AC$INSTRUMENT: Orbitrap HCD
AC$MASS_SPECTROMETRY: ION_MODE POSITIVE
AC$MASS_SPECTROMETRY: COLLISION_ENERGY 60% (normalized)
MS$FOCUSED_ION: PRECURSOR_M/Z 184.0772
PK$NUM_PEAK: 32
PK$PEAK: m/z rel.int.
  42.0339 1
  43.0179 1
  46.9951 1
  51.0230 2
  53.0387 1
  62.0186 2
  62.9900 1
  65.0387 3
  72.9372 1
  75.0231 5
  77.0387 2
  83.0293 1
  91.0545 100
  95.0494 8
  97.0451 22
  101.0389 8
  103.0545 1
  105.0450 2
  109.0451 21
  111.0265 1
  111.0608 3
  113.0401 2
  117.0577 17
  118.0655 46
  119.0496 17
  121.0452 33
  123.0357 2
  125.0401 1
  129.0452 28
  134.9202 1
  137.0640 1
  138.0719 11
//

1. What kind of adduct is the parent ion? [M+H]+
2. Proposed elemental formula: C9H10FNO2
3. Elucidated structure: NC(Cc1ccc(F)cc1)C(=O)O
4. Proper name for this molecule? p-FLUOROPHENYLALANINE
